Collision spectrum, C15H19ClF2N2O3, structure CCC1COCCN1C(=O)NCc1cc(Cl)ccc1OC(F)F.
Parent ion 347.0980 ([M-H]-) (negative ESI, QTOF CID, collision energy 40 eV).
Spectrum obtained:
[126.995 100],
[135.996 9],
[136.999 5],
[157.098 74],
[159.003 2],
[163.992 2],
[164.993 5],
[165.001 6],
[166.005 3],
[179.024 6],
[180.032 12],
[182.001 69],
[191.987 14],
[231.998 11],
[254.095 10],
[278.032 6],
[297.100 22]
Ion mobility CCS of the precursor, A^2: 173.8
